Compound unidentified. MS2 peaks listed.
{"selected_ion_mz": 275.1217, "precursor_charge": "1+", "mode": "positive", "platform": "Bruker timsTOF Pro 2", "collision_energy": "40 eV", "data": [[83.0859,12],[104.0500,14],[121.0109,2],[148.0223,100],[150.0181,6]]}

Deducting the [M+H]+ adduct from the precursor gives 275.1217 - 1.0073 = 274.1144 Da.
Accurate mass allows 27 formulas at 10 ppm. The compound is C15H18N2OS (+1.6 ppm, 8 rings plus double bonds).
Fragments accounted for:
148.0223 C8H6NS+, loss of C7H13NO
104.0500 C7H6N+, loss of C8H13NOS
83.0859 C6H11+, loss of C9H8N2OS
Substructure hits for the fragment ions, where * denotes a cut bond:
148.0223 *CSc1cccc(C#N)c1
104.0500 *c1cccc(C#N)c1
83.0859 *C1CCCCC1
The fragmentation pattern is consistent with N#Cc1cccc(SCC(=O)NC2CCCCC2)c1, formula C15H18N2OS.
